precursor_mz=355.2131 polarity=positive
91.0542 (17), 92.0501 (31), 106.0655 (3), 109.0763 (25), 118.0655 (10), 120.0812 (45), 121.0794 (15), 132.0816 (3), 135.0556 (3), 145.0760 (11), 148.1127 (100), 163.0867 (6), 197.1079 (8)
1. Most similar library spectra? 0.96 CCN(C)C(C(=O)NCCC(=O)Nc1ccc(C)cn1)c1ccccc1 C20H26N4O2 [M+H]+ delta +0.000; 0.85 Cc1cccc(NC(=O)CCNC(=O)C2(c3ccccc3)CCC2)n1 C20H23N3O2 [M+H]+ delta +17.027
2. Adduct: [M+H]+
3. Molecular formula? C20H26N4O2
4. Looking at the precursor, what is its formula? C20H27N4O2+
5. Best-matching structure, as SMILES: CCN(C)C(C(=O)NCCC(=O)Nc1cccc(C)n1)c1ccccc1
6. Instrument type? Bruker timsTOF Pro 2
7. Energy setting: 60 eV
8. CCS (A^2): 183.7
